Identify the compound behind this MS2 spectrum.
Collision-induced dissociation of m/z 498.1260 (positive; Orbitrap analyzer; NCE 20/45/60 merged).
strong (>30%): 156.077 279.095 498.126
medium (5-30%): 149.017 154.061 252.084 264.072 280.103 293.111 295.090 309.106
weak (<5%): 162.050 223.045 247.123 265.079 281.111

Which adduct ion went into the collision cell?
[M+H]+
Monoisotopic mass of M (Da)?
497.1191
Can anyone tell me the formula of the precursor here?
C23H24N5O4S2+
Annotate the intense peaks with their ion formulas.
281.111 C17H17N2S+; 279.095 C17H15N2S+; 265.079 C16H13N2S+; 156.077 C6H10N3O2+; 154.061 C6H8N3O2+
Fragment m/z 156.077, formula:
C6H10N3O2+
Lost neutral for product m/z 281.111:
C6H7N3O4S
Proposed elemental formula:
C23H23N5O4S2
What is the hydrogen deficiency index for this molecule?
15
Functional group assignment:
methoxy; aniline nitrogen; sulfonamide; benzene ring; thiazole; pyrimidine
What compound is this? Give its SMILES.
CCc1ccc(-c2csc(Nc3ccc(S(=O)(=O)Nc4cc(OC)nc(OC)n4)cc3)n2)cc1
Give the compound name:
N-(2,6-dimethoxypyrimidin-4-yl)-4-{[4-(4-ethylphenyl)-1,3-thiazol-2-yl]amino}benzenesulfonamide
